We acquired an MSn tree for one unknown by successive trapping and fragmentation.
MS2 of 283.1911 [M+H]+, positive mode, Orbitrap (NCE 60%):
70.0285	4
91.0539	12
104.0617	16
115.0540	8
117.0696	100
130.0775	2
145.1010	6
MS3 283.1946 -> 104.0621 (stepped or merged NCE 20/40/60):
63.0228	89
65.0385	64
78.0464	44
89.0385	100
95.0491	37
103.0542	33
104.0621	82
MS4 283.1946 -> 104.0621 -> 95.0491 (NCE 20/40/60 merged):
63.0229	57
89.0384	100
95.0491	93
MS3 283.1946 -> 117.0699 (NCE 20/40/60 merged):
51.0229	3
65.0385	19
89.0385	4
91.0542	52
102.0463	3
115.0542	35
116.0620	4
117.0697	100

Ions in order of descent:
C17H23N4+ -(C9H15N4)-> C8H8+
C17H23N4+ -(C8H14N4)-> C9H9+
Neutral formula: C17H22N4. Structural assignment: c1nc2n(n1)CC(NCc1ccc(C3CCC3)cc1)CC2.
